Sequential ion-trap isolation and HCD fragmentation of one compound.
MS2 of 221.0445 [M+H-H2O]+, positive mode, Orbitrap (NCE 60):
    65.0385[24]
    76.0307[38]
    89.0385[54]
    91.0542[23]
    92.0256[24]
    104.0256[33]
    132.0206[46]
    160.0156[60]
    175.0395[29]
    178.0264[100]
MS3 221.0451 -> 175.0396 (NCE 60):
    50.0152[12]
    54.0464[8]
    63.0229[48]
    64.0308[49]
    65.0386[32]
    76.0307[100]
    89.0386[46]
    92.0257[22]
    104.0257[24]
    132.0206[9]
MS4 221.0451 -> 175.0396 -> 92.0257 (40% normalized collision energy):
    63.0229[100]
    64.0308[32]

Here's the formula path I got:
C11H9O5+ -(CH2O2)-> C10H7O3+ -(C4H3O2)-> C6H4O+
{"formula": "C11H10O6", "smiles": "COc1cc2c(c(O)c1C(=O)O)C(=O)OCC2"}
